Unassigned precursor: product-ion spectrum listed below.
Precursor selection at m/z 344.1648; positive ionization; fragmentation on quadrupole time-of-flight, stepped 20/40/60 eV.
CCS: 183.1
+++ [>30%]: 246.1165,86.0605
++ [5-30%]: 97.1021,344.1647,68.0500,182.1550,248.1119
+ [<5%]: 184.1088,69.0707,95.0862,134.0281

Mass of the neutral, [M+H]+ basis: 344.1648 - 1.0073 = 343.1575 Da
For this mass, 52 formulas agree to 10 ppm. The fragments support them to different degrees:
C13H19F2N7O2 +2.0 ppm, 100%
C15H25N3O4S +2.8 ppm, 100%
C12H23F2N3O6 +5.9 ppm, 100%
Fragment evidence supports C15H25N3O4S and C13H19F2N7O2 equally; accepted formula C15H25N3O4S at +2.8 ppm with RDBE 5.
Reading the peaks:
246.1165 C11H20NO3S+, loss of C4H6N2O
97.1021 C7H13+, loss of C8H13N3O4S
86.0605 C4H8NO+, loss of C11H18N2O3S
68.0500 C4H6N+, loss of C11H20N2O4S
Bond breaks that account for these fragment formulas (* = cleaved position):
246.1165 *C1CC(O)CN1S(=O)(=O)CC1CCCCC1
97.1021 *CC1CCCCC1
86.0605 *C1CC(O)CN1*
Which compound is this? (3S,5R)-1-cyclohexylmethanesulfonyl-5-(3-ethyl-1,2,4-oxadiazol-5-yl)pyrrolidin-3-ol, C15H25N3O4S, SMILES CCc1noc(C2CC(O)CN2S(=O)(=O)CC2CCCCC2)n1.
